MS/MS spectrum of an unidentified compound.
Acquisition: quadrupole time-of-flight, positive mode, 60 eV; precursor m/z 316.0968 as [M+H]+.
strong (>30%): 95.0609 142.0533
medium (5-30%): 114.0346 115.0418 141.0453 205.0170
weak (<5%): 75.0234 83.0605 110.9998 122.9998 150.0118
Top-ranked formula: C15H14ClN5O
Candidate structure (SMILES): Cn1ccnc1CNC(=O)c1ccn(-c2ccc(Cl)cc2)n1
